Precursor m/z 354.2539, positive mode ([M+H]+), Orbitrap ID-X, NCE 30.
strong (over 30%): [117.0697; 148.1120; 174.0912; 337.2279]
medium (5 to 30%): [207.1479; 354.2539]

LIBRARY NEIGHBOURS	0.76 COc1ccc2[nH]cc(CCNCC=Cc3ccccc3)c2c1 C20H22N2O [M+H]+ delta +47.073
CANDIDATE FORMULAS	C22H31N3O (-0.3 ppm), C15H28FN9 (+4.1 ppm), C20H36NO2P (-4.9 ppm); 8 CHNOPSFCl formulas within 5 ppm
FORMULA	C22H31N3O
FRAGMENTS	337.2279 C22H29N2O+; 174.0912 C11H12NO+; 148.1120 C10H14N+; 117.0697 C9H9+
GROUPS	primary amine, urea, benzene ring
SMILES	CN(C(=O)NCC1(N)C2CC3CC(C2)CC1C3)C1Cc2ccccc2C1
